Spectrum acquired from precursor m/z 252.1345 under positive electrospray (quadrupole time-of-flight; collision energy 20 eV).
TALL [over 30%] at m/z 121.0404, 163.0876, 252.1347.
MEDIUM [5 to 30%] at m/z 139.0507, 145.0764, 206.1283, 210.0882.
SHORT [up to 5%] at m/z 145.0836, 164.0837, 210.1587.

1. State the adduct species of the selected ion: [M+H]+
2. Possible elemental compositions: C12H17N3O3 (+0.9 ppm), C10H19F2N3S (+1.8 ppm), C7H18ClN7O (+4.3 ppm), C10H14FN7 (-9.0 ppm), C12H17F4N (-9.9 ppm); 9 CHNOPSFCl formulas within 10 ppm
3. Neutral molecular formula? C12H17N3O3
4. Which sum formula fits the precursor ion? C12H18N3O3+
5. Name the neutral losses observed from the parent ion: C3H6 (propene) to 210.0882, CH2O2 (formic acid (or H2O + CO)) to 206.1283
6. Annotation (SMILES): CC(C)Nc1ncccc1C(=O)NC(C)C(=O)O
